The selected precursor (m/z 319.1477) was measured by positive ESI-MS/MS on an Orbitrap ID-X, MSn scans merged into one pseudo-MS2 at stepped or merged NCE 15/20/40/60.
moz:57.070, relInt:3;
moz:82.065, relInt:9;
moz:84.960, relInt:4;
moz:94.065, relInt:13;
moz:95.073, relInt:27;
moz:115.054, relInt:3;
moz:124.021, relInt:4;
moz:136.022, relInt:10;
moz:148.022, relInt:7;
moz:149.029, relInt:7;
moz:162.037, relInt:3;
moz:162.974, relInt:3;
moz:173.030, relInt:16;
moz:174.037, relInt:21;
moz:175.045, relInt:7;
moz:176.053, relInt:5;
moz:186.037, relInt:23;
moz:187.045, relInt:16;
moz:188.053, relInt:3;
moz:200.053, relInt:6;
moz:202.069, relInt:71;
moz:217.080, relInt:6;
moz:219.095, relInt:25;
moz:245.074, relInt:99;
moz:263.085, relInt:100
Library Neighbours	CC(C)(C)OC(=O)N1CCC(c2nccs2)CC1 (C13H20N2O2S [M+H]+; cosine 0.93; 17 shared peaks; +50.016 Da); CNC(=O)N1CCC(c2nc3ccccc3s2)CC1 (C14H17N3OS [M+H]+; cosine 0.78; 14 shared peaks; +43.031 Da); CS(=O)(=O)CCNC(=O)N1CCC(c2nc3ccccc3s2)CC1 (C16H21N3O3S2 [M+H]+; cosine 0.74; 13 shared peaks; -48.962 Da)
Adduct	[M+H]+
Neutral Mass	318.1402
Formula	C17H22N2O2S
Fragments	263.085 C13H15N2O2S+; 245.074 C13H13N2OS+; 219.095 C12H15N2S+; 202.069 C12H12NS+; 95.073 C6H9N+
Neutral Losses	C4H8 (butene) to 263.085; C5H8O2 (a Boc group, as isobutene + CO2) to 219.095
Smiles	CC(C)(C)OC(=O)N1CCC(c2nc3ccccc3s2)CC1
